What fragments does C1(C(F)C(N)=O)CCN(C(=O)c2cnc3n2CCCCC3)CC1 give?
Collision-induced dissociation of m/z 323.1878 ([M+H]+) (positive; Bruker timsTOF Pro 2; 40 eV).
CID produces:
Large (above 30% of base peak): 163.087, 323.188 | Medium (5-30%): 121.040, 121.076, 144.082, 161.109, 276.171 | Small (below 5%): 275.187
